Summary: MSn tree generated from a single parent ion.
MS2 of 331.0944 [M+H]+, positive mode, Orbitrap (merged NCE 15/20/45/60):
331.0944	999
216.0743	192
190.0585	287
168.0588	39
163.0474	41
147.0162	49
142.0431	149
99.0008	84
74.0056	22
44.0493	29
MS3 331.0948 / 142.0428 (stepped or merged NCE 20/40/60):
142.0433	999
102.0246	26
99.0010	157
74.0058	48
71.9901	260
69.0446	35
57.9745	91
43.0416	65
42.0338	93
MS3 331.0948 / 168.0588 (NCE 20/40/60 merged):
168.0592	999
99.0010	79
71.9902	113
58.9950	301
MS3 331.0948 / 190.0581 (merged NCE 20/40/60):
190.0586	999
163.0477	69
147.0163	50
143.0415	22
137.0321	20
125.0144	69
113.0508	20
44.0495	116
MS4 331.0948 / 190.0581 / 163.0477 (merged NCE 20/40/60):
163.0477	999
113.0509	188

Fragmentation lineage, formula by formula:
C12H14F3N6S+, minus C7H6F3N3 gives C5H8N3S+
C12H14F3N6S+, minus C5H4F3N3 gives C7H10N3S+
C12H14F3N6S+, minus C5H7N3S gives C7H7F3N3+, minus CHN gives C6H6F3N2+
Formula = C12H13F3N6S
Smiles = Cc1nnc(N2CCN(c3cc(C(F)(F)F)ncn3)CC2)s1
